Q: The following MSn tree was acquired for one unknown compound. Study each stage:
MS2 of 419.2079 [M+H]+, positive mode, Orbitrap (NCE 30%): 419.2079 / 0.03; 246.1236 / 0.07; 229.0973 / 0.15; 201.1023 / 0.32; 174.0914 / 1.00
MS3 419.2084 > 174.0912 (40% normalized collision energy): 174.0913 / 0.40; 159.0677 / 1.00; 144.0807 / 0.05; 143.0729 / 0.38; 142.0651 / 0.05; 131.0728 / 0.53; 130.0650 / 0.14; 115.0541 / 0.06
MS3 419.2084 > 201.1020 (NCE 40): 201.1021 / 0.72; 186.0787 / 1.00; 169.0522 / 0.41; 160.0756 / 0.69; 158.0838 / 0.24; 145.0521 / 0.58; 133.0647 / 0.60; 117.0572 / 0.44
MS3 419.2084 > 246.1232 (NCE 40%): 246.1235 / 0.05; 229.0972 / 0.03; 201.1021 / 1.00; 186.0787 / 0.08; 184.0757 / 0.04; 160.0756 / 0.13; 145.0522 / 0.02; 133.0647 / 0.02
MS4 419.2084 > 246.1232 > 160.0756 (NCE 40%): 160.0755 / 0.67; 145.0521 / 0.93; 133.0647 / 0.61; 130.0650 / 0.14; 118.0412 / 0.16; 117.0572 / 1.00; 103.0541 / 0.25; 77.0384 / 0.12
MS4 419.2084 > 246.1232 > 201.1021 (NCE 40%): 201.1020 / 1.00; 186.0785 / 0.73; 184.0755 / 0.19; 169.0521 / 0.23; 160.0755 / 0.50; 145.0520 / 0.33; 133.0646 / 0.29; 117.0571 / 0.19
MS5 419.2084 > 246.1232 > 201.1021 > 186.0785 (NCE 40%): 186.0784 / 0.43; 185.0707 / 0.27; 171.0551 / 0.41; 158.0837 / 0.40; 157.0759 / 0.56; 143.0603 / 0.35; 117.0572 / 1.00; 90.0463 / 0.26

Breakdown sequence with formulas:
C24H27N4O3+ -(C13H15N3O2)-> C11H12NO+
C24H27N4O3+ -(C12H14N2O2)-> C12H13N2O+
C24H27N4O3+ -(C11H11NO)-> C13H16N3O2+ -(C3H6N2O)-> C10H10NO+
C24H27N4O3+ -(C11H11NO)-> C13H16N3O2+ -(CH3NO)-> C12H13N2O+ -(CH3)-> C11H10N2O+
Formula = C24H26N4O3
Smiles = COc1ccc(-c2n[nH]c(C)c2CC(=O)NCCc2c[nH]c3ccc(OC)cc23)cc1
